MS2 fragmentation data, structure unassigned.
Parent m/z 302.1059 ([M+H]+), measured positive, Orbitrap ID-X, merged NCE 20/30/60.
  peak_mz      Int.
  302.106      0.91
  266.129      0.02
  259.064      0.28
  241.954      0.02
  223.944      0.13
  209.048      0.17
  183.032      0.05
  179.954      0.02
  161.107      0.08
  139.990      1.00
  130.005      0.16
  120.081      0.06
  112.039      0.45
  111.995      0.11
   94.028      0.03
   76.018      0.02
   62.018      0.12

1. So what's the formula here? C16H16ClN3O
2. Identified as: 1-(2-CHLORONICOTINOYL)-4-PHENYLPIPERAZINE
3. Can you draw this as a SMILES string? O=C(c1cccnc1Cl)N1CCN(c2ccccc2)CC1
